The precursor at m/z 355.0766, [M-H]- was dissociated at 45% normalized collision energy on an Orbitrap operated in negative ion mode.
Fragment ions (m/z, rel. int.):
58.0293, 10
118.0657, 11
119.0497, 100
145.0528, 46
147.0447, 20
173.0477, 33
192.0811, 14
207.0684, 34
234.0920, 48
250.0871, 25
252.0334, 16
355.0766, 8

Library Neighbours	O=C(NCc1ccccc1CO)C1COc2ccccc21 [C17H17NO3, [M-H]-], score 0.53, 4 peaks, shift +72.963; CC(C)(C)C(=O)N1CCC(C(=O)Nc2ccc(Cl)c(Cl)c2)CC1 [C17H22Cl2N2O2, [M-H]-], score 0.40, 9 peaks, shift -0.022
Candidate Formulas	C18H16N2O4S (+2.2 ppm), C15H14F6O3 (-2.4 ppm), C21H13ClN4 (+2.8 ppm), C21H12F4O (+4.1 ppm); 65 CHNOPSFCl formulas within 5 ppm
Formula	C18H16N2O4S
Fragments	234.0920 C16H12NO-, 192.0811 C14H10N-, 145.0528 C9H7NO-
Smiles	CC(=O)NS(=O)(=O)c1ccc(-c2c(-c3ccccc3)noc2C)cc1
